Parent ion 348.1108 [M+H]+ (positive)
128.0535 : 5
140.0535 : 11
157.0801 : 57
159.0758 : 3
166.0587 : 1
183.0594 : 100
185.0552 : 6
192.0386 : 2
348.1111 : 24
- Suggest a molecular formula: C13H16F3N5OS
- What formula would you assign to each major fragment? 183.0594 C8H11N2OS+
- Report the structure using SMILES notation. CCc1cnc(CCNC(=O)Nc2cnn(CC(F)(F)F)c2)s1
- Which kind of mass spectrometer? Bruker timsTOF Pro 2
- Energy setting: 20 eV
- Collision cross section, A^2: 179.8
